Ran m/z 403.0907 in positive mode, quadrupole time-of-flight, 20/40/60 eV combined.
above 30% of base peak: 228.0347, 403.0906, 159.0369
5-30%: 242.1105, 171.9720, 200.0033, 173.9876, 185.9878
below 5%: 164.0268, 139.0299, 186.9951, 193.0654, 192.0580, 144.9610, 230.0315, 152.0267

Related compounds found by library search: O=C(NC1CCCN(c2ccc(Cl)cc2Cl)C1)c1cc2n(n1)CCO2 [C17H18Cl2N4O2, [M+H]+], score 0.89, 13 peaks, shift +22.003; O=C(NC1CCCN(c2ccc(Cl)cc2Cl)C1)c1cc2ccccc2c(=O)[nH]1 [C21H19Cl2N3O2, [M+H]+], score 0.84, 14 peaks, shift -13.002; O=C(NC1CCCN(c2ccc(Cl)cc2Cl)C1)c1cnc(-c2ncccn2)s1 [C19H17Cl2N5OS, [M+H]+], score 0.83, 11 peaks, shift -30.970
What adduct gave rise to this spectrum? [M+H]+
Formulas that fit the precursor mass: C17H18Cl2F2N4O (+2.1 ppm), C11H20Cl2F4N4O3 (-3.6 ppm), C18H11ClN10 (-5.6 ppm), C15H20ClN4O5P (-6.4 ppm); 229 CHNOPSFCl formulas within 10 ppm
Candidate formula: C17H18Cl2F2N4O
Annotate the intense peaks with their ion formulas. 228.0347 C11H12Cl2N+, 200.0033 C9H8Cl2N+, 173.9876 C7H6Cl2N+, 171.9720 C7H4Cl2N+, 139.0299 C6H4FN2O+
Which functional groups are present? amide, aniline nitrogen, benzene ring, piperidine, pyrazole, aryl chloride
Propose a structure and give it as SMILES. Cn1cc(C(=O)NC2CCCN(c3ccc(Cl)cc3Cl)C2)c(C(F)F)n1
